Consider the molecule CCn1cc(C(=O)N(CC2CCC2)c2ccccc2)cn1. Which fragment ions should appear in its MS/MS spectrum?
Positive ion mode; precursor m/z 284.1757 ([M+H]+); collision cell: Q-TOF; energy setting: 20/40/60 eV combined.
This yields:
284.1765 58 "C17H22N3O+" | 216.1137 58 "C12H14N3O+" | 198.1031 9 "C12H12N3+" | 170.0717 5 "C10H8N3+"
123.0558 100 "C6H7N2O+" | 97.0767 8 "C5H9N2+" | 95.0246 70 "C4H3N2O+" | 77.0392 4 "C6H5+"
CCS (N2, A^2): 168.7
